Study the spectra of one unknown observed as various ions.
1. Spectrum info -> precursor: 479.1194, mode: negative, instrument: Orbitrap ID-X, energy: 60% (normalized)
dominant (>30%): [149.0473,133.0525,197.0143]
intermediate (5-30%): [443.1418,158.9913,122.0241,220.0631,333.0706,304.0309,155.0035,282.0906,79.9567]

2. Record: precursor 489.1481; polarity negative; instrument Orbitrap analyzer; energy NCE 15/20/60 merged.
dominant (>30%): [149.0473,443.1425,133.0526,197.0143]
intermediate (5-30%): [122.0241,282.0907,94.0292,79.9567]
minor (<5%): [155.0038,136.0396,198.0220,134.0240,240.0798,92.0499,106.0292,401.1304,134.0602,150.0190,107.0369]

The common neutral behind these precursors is 444.1500 from 479.1194 as [M+Cl]-, 444.1499 from 489.1481 as [M+HCOO]-.
Composition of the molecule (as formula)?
C18H28N4O5S2
What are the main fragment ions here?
from the [M+HCOO]- precursor, 443.1425 C18H27N4O5S2-, 282.0907 C12H16N3O3S-, 79.9567 O3S-
Compound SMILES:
CC(=O)Nc1ccc(S(=O)(=O)N2CCN(S(=O)(=O)N3CCCCCC3)CC2)cc1
